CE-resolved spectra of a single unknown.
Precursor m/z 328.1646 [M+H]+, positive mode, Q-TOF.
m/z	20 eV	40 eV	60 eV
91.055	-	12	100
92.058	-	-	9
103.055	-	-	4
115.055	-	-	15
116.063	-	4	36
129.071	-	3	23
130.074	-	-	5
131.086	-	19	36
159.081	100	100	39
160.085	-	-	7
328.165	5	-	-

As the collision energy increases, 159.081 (C11H11O+) gives way to 91.055 (C7H7+) as the dominant ion.
{"fragments": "159.081 C11H11O+; 131.086 C10H11+; 129.071 C10H9+; 116.063 C9H8+; 115.055 C9H7+; 91.055 C7H7+", "formula": "C18H21N3O3", "name": "(3S,5R)-5-(3-methyl-1,2,4-oxadiazol-5-yl)-1-(5,6,7,8-tetrahydronaphthalene-2-carbonyl)pyrrolidin-3-ol", "smiles": "c12ccc(C(=O)N3CC(O)CC3c3nc(C)no3)cc1CCCC2"}
